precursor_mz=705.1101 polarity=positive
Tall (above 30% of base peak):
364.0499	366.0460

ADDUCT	[2M+Na]+
FORMULA	C14H16ClN3O3S
PRECURSOR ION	C28H32Cl2N6NaO6S2+
INSTRUMENT	Bruker timsTOF Pro 2
COLLISION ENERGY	40 eV
CCS	240.7
